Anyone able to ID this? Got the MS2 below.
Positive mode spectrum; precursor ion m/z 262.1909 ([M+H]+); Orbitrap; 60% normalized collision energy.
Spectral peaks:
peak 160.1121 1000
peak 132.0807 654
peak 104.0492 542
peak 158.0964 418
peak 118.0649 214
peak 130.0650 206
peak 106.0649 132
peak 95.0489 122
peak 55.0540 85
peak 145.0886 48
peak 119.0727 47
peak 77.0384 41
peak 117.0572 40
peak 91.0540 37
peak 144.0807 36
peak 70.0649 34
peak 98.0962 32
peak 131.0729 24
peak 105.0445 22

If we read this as [M+H]+, the neutral should be 262.1909 - 1.0073 = 261.1836 Da.
We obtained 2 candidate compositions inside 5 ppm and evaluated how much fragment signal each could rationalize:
C15H23N3O -1.9 ppm, 100%
C8H20FN9 +4.0 ppm, 70%
m/z 95.0489 cannot arise from C8H20FN9, but from C15H23N3O it is readily C6H7O+.
Going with C15H23N3O here - most fragments fit it, -1.9 ppm off, RDBE 6.
So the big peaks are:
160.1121 C11H14N+, loss of C4H10N2O
158.0964 C11H12N+, loss of C4H12N2O
132.0807 C9H10N+, loss of C6H14N2O
130.0650 C9H8N+, loss of C6H16N2O
118.0649 C8H8N+, loss of C7H16N2O
106.0649 C7H8N+, loss of C8H16N2O
104.0492 C7H6N+, loss of C8H18N2O
95.0489 C6H7O+, loss of C9H17N3
55.0540 C4H7+, loss of C11H17N3O
Fragment-to-structure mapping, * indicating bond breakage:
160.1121 *C1CCCN(c2ccccc2)C1
158.0964 *C1CCCN(c2ccccc2)C1
Result: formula C15H23N3O, SMILES CCNC(=O)N(C)C1CCCN(c2ccccc2)C1
